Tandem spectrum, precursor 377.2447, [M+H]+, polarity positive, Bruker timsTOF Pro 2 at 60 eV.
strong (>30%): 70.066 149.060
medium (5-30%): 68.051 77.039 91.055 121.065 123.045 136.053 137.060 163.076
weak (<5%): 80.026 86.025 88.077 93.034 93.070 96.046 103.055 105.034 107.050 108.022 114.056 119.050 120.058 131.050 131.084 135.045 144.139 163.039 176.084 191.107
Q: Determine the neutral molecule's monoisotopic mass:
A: 376.2362
Q: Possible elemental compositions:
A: C20H37ClO4 (-1.6 ppm), C21H32N2O4 (+3.2 ppm), C16H32F4N2O3 (+6.7 ppm); 34 CHNOPSFCl formulas within 10 ppm
Q: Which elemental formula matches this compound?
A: C21H32N2O4
Q: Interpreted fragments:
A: 149.060 C9H9O2+, 136.053 C8H8O2+, 123.045 C7H7O2+, 121.065 C8H9O+, 70.066 C4H8N+
Q: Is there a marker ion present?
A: 77.039 = phenyl; 70.066 = pyrrolinium (proline/pyrrolidine immonium)
Q: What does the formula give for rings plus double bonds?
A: 7
Q: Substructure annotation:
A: urea, benzene ring, pyrrolidine
Q: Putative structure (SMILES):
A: CC(C)COC1CCN(C(=O)NCC(C)(C)c2ccc3c(c2)OCCO3)C1
